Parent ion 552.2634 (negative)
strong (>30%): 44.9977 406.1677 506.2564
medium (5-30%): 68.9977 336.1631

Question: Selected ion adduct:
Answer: [M+HCOO]-
Question: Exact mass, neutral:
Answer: 507.2655
Question: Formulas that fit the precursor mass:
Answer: C27H41NO6S (-0.5 ppm), C18H43FN5O6PS (-0.7 ppm), C24H43Cl2F4NO (-1.2 ppm), C19H40ClF2N5O6 (+3.3 ppm); 89 CHNOPSFCl formulas within 5 ppm
Question: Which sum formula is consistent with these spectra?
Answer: C27H41NO6S
Question: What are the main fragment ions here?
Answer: 506.2564 C27H40NO6S-
Question: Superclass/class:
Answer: Phenylpropanoids and polyketides > Macrolides and analogues > Epothilones and analogues
Question: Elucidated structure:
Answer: CC(=Cc1csc(C)n1)C1CC2OC2(C)CCCC(C)C(O)C(C)C(=O)C(C)(C)C(O)CC(=O)O1
Question: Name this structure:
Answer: Epothilone B
Question: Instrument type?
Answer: Orbitrap ID-X
Question: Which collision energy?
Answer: NCE 20
